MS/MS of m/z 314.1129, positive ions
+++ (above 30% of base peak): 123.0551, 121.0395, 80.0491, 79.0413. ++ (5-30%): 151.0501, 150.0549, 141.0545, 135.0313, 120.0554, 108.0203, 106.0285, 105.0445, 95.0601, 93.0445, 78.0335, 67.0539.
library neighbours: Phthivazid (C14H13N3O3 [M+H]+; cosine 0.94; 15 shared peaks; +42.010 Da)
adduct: [M+H]+
candidate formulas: C16H15N3O4 (-2.0 ppm), C11H24ClN3OS2 (+2.2 ppm), C7H14F3N9S (+3.6 ppm), C15H18F2NO2P (+4.2 ppm); 23 CHNOPSFCl formulas within 5 ppm
formula: C16H15N3O4
fragments: 123.0551 C6H7N2O+; 121.0395 C6H5N2O+; 80.0491 C5H6N+
smiles: COc1cc(C=NNC(=O)c2ccncc2)ccc1OC(C)=O
instrument: Orbitrap ID-X
collision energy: NCE 60%
